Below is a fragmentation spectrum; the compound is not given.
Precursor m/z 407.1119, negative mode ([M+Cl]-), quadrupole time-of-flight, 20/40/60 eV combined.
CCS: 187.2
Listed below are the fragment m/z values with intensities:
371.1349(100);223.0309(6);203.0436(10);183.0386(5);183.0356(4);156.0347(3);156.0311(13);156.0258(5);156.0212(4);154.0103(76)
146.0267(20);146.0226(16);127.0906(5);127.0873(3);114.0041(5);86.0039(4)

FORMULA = C16H19F3N4O3
SMILES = NC(=O)C1CCN(CC(=O)NCC(=O)Nc2ccc(F)c(F)c2F)CC1
